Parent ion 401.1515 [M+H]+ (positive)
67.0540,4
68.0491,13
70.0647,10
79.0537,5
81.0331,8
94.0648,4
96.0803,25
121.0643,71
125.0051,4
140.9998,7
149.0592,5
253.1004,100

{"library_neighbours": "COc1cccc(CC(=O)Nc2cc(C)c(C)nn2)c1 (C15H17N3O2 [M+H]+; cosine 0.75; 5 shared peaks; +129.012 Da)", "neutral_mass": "400.1457", "formula": "C21H24N2O4S", "smiles": "COc1cccc(CC(=O)N2CC3CC2CC3NS(=O)(=O)c2ccccc2)c1", "instrument": "Orbitrap ID-X", "collision_energy": "NCE 45%"}
